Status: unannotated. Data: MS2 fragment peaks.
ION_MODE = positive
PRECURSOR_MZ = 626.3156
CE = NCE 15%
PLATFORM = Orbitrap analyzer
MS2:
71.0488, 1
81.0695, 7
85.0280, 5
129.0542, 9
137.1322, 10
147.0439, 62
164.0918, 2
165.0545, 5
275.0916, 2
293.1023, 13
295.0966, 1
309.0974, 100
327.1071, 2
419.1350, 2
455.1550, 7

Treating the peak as [M+NH4]+ leaves a neutral of 626.3156 - 18.0338 = 608.2818 Da.
5 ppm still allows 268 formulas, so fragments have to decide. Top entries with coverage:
C26H44ClF2N6O4P -0.1 ppm, 97%
C30H47F3O5S2 +0.1 ppm, 96%
C28H36N10O6 -0.3 ppm, 97%
C31H44O12 -2.5 ppm, 98%
Chosen: C31H44O12. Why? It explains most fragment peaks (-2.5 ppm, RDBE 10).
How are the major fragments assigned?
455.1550 C21H27O11+, loss of C10H21NO
309.0974 C15H17O7+, loss of C16H31NO5
293.1023 C15H17O6+, loss of C16H31NO6
147.0439 C9H7O2+, loss of C22H41NO10; coumaroyl acylium
137.1322 C10H17+, loss of C21H31NO12
129.0542 C6H9O3+, loss of C25H39NO9
81.0695 C6H9+, loss of C25H39NO12
Confirmed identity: ligurobustoside C, C31H44O12, C(=O)(C=Cc1ccc(O)cc1)OC1C(CO)OC(OCC=C(C)CCC=C(C)C)C(O)C1OC1OC(C)C(O)C(O)C1O
Reported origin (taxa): Ligustrum robustum, Ligustrum pricei
